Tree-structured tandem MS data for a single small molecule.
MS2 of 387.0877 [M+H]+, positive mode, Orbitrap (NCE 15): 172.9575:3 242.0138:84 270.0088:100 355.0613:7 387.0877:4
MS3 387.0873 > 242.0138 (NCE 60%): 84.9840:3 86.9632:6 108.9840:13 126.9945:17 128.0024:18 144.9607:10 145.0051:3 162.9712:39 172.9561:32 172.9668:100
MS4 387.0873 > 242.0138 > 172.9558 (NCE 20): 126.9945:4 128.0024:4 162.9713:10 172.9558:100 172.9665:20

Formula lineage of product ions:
C17H21Cl2N2O4+ -(C6H11NO3)-> C11H10Cl2NO+ -(C4H7N)-> C7H3Cl2O+
Question: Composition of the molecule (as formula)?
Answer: C17H20Cl2N2O4
Question: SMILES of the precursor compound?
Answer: COC(=O)C(C)CNC(=O)C1CCCN1C(=O)c1cc(Cl)cc(Cl)c1
